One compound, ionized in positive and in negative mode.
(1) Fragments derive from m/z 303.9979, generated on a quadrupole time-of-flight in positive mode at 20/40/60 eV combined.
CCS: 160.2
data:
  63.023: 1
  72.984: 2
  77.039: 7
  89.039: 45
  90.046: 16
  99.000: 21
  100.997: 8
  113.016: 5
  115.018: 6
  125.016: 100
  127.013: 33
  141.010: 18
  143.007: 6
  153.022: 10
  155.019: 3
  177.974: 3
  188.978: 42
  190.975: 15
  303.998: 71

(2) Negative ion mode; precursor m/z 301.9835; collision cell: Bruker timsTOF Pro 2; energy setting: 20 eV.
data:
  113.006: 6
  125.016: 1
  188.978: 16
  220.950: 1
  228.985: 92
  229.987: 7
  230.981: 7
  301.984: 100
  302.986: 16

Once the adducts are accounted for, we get 302.9906 from 303.9979 as [M+H]+, 302.9908 from 301.9835 as [M-H]-.
What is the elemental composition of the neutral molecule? C10H10ClN3O2S2
Fragment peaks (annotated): from the [M+H]+ precursor, 188.978 C7H6ClO2S+, 125.016 C7H6Cl+, 90.046 C7H6+, 89.039 C7H5+, 77.039 C6H5+
Proposed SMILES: Cc1ccc(S(=O)(=O)Nc2nnc(C)s2)c(Cl)c1
